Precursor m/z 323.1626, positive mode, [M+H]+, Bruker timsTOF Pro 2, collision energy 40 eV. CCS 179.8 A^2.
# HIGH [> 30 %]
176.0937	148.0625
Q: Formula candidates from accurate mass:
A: C13H26N2O5S (-2.9 ppm), C9H22F4N6S (-3.0 ppm), C17H18N6O (+3.5 ppm), C14H22N6OS (-7.0 ppm), C8H21F3N6O4 (-7.2 ppm); 37 CHNOPSFCl formulas within 10 ppm
Q: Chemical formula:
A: C17H18N6O
Q: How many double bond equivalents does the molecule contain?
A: 12
Q: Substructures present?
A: amide; benzene ring; imidazole; pyrimidine
Q: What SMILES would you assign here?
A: CCn1cnc2c(NCC(=O)N3CCc4ccccc43)ncnc21
